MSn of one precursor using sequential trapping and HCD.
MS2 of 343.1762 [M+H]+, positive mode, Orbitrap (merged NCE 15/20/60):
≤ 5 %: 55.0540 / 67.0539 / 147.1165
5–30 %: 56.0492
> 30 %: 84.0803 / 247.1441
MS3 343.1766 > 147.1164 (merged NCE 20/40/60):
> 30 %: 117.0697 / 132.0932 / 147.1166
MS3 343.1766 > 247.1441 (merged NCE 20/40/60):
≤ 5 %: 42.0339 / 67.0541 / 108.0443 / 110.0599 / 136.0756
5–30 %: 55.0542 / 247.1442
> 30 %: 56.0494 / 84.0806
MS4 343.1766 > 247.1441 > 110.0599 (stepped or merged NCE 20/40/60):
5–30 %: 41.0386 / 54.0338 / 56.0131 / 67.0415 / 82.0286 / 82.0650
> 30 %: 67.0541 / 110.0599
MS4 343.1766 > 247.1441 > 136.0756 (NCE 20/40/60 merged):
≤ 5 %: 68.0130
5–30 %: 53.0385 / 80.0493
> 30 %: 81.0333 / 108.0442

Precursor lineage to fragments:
C18H23N4O3+ -(C4H4N2O)-> C14H19N2O2+ -(C8H11NO)-> C6H8NO+
C18H23N4O3+ -(C4H4N2O)-> C14H19N2O2+ -(C6H9NO)-> C8H10NO+
FORMULA: C18H22N4O3
SMILES: CCOc1ccc(NC(=O)N2CCCC(Oc3ncccn3)C2)cc1
NAME: N-(4-ethoxyphenyl)-3-(pyrimidin-2-yloxy)piperidine-1-carboxamide
